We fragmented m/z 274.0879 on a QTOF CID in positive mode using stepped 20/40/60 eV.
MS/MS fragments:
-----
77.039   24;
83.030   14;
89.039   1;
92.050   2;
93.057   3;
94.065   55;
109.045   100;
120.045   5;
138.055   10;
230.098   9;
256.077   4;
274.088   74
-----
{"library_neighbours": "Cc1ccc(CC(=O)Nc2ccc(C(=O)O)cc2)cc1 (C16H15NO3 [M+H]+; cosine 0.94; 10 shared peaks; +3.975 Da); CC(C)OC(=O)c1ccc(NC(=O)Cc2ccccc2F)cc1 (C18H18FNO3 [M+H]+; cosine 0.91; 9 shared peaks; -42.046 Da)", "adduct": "[M+H]+", "neutral_mass": "273.0801", "candidate_formulas": "C8H18ClFN3O2P (-1.1 ppm), C15H12FNO3 (+1.8 ppm), C10H13ClFN5O (+5.0 ppm), C7H17ClFN5OS (-7.4 ppm), C8H15N7S2 (-8.8 ppm); 34 CHNOPSFCl formulas within 10 ppm", "formula": "C15H12FNO3", "precursor_ion": "C15H13FNO3+", "smiles": "O=C(Cc1ccccc1F)Nc1ccc(C(=O)O)cc1"}
